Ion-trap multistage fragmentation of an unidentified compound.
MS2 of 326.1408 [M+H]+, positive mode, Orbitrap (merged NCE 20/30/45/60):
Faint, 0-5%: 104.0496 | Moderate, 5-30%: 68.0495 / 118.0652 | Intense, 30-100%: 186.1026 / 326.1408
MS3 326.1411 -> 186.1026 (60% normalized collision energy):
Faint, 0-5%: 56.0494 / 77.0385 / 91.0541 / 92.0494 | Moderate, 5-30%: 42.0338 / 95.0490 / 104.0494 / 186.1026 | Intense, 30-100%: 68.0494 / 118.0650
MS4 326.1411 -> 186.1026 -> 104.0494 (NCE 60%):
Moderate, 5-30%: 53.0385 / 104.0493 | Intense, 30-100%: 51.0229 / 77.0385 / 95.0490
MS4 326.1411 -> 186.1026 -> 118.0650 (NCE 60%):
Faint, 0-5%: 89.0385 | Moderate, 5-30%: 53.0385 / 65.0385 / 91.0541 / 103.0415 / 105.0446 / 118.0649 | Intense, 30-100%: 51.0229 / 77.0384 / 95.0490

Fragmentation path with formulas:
C17H17FN5O+ -(C6H5FN2O)-> C11H12N3+
- Which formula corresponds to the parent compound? C17H16FN5O
- SMILES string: n1(C)c(CCNC(=O)c2ccc(F)cn2)nnc1-c1ccccc1
